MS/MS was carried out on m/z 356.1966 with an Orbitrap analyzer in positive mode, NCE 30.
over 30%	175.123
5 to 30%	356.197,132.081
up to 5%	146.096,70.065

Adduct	[M+H]+
Neutral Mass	355.1896
Formula	C20H25N3O3
Fragments	175.123 C11H15N2+; 132.081 C9H10N+
Groups	amide; methoxy; tertiary amine; benzene ring; pyridine; piperidine
Smiles	C1CN(CC(=O)Nc2ccc(OC)c(OC)c2)CCC1c1ccccn1
